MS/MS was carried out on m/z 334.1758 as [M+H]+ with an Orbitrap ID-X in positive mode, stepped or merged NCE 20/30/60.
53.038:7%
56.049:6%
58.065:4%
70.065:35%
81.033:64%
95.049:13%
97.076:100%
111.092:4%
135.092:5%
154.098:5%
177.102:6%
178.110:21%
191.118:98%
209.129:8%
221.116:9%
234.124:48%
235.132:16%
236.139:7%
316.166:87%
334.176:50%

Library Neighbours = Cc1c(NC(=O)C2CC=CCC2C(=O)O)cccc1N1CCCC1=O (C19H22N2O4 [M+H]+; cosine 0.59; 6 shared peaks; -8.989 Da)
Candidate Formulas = C17H23N3O4 (-1.0 ppm), C18H24FN3S (+3.1 ppm), C10H20FN9O3 (+3.6 ppm); 18 CHNOPSFCl formulas within 5 ppm
Formula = C17H23N3O4
Fragments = 316.166 C17H22N3O3+, 234.124 C12H16N3O2+, 191.118 C11H15N2O+, 97.076 C5H9N2+, 81.033 C5H5O+
Smiles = c1(C(O)CN2CCN(CC(=O)NCc3ccco3)CC2)ccco1
